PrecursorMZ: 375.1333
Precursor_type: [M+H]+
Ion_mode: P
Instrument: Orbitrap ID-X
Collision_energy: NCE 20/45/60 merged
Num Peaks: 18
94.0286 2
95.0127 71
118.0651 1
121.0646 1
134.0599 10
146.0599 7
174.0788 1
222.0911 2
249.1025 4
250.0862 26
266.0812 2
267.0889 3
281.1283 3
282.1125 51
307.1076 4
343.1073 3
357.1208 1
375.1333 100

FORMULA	C22H18N2O4
SMILES	COc1ccccc1-c1c(NC(=O)c2ccco2)n(C)c2ccccc2c1=O
